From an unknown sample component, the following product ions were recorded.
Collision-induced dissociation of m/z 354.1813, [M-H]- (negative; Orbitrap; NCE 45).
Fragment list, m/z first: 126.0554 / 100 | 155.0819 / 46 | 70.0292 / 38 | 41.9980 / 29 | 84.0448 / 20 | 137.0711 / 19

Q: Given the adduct [M-H]-, what is the neutral mass? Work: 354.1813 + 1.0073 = 355.1886 Da.
For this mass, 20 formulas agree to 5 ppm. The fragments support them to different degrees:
C14H26N7O2P 0.0 ppm, 100%
C15H25F4N3O2 +0.8 ppm, 100%
C20H25N3O3 -2.9 ppm, 100%
Result: C20H25N3O3 (-2.9 ppm, RDBE 10). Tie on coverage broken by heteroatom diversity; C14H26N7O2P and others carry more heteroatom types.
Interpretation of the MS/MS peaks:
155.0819 C7H11N2O2-, loss of C13H13NO
137.0711 C7H9N2O-, loss of C13H15NO2
126.0554 C6H8NO2-, loss of C14H16N2O
84.0448 C4H6NO-, loss of C16H18N2O2
70.0292 C3H4NO-, loss of C17H20N2O2
41.9980 CNO-, loss of C19H24N2O2; cyanate
The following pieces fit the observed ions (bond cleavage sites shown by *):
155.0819 *NC(=O)C1(C)CCC(=O)NC1
137.0711 *NC1CC(=O)N(C2CC2*)C1
126.0554 *C(=O)C1(*)CCC(=O)NC1
Our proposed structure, CC1(C(=O)NC2CC(=O)N(C3CC3c3ccccc3)C2)CCC(=O)NC1, matches the formula C20H25N3O3.
